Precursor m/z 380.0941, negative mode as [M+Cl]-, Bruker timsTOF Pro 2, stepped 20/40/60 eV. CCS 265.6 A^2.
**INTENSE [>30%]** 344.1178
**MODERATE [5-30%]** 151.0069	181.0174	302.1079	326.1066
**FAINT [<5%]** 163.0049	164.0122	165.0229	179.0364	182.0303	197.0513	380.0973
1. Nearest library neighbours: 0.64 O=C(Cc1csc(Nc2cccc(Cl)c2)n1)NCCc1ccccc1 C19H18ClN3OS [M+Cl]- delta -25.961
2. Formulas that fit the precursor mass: C18H20ClN3O2 (+0.9 ppm), C10H24ClN5O4S (+2.7 ppm), C16H24FNO2S2 (+4.2 ppm), C9H21F2N7OS2 (+8.7 ppm); 64 CHNOPSFCl formulas within 10 ppm
3. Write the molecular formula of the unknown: C18H20ClN3O2
4. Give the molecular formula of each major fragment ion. 344.1178 C18H19ClN3O2-; 326.1066 C18H17ClN3O-; 302.1079 C16H17ClN3O-; 181.0174 C8H6ClN2O-; 151.0069 C7H4ClN2-
5. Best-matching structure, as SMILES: CC(=O)Nc1ccc(Cl)cc1NCC(=O)NC(C)c1ccccc1
